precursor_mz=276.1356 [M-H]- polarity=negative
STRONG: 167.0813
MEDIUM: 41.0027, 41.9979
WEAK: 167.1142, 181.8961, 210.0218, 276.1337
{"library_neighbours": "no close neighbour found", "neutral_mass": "277.1426", "formula": "C14H19N3O3", "fragments": "41.9979 CNO-, 41.0027 C2HO-", "groups": "amide", "smiles": "NC(=O)C1(NC(=O)c2cc(C3CC3)no2)CCCCC1", "instrument": "Orbitrap ID-X", "collision_energy": "NCE 30%"}
